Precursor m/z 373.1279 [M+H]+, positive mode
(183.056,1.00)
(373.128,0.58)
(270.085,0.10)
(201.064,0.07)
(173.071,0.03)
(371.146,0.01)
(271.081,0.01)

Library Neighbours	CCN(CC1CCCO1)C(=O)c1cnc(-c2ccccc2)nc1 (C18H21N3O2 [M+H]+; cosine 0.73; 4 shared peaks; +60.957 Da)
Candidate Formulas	C15H17N8O2P (-1.6 ppm), C19H15F3N4O (+2.2 ppm), C18H23ClF2N2S (-8.7 ppm), C14H26FO6PS (+9.3 ppm), C17H24O7S (-9.8 ppm); 119 CHNOPSFCl formulas within 10 ppm
Formula	C19H15F3N4O
Fragments	201.064 C9H8F3N2+; 183.056 C11H7N2O+
Smiles	O=C(Nc1ccccc1NCC(F)(F)F)c1cnc(-c2ccccc2)nc1
Instrument	Bruker timsTOF Pro 2
Collision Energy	20 eV
Ccs	188.4
